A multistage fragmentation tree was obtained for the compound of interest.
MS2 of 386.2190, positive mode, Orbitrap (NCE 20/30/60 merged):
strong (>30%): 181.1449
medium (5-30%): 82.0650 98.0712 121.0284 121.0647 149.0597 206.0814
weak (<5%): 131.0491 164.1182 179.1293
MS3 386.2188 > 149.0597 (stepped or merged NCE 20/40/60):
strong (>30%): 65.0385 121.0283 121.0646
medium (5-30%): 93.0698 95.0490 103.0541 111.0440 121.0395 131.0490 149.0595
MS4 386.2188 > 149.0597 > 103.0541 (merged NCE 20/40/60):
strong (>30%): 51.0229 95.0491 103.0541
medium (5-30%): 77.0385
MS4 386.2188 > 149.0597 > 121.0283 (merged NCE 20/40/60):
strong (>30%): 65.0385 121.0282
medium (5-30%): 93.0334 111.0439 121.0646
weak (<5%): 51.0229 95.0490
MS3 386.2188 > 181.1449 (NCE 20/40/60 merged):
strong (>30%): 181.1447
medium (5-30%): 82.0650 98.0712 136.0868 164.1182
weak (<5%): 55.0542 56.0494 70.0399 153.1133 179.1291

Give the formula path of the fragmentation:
C20H28N5O3+ -(C11H19N5O)-> C9H9O2+ -(CH2O2)-> C8H7+
C20H28N5O3+ -(C11H19N5O)-> C9H9O2+ -(C2H4)-> C7H5O2+
C20H28N5O3+ -(C11H11NO3)-> C9H17N4+
Question: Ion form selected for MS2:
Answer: [M+H]+
Question: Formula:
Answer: C20H27N5O3
Question: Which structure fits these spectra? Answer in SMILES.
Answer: CCOc1ccccc1C(=O)NCC(=O)N1CCC(c2nncn2CC)CC1
